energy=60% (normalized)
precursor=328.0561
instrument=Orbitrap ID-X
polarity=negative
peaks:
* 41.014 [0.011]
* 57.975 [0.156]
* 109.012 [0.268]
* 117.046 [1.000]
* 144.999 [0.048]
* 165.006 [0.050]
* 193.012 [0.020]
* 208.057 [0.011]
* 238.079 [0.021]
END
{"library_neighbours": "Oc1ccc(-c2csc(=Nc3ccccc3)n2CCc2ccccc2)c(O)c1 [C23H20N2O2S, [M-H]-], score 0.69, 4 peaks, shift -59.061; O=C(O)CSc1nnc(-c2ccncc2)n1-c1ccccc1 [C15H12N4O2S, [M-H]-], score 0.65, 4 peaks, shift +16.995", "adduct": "[M-H]-", "formula": "C16H12FN3O2S", "precursor_ion": "C16H11FN3O2S-", "rdbe": "12", "smiles": "O=C(O)CSc1nnc(-c2ccc(F)cc2)n1-c1ccccc1"}
